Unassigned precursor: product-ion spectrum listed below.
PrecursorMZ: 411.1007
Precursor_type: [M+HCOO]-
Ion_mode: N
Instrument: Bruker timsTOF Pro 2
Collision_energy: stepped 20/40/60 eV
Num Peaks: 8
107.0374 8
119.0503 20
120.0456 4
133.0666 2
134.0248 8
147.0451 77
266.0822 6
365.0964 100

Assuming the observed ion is [M+HCOO]-, M is 411.1007 - 44.9982 = 366.1025 Da.
Elemental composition C20H18N2O3S (-3.6 ppm, RDBE 13), picked from 136 formulas within 10 ppm.
Proposed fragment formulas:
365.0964 C20H17N2O3S-, loss of formic acid from the adduct (CH2O2)
266.0822 C16H12NO3-, loss of C5H7NO2S
147.0451 C9H7O2-, loss of C12H12N2O3S
134.0248 C7H4NO2-, loss of C14H15NO3S
120.0456 C7H6NO-, loss of C14H13NO4S
119.0503 C8H7O-, loss of C13H12N2O4S
107.0374 C6H5NO-, loss of C15H14NO4S
Parts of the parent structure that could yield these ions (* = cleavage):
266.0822 *Oc1cccc(NC(=O)C2COc3ccccc3C2)c1
134.0248 *Oc1cccc(NC(*)=O)c1
119.0503 *COc1ccccc1C*
107.0374 *Nc1cccc(O*)c1
Result: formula C20H18N2O3S, SMILES c12ccccc1CC(C(=O)Nc1cccc(OCc3cscn3)c1)CO2
